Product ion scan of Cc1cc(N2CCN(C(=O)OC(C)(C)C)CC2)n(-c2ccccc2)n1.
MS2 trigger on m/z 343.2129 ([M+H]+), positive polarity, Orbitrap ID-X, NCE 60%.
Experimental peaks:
m/z | 68.049 | 70.065 | 111.091 | 130.065 | 133.076 | 159.092 | 200.118 | 243.160
I(rel) | 14 | 10 | 9 | 15 | 11 | 14 | 9 | 100
ion | C4H6N+ | C4H8N+ | C6H11N2+ | - | C8H9N2+ | C10H11N2+ | C12H14N3+ | C14H19N4+
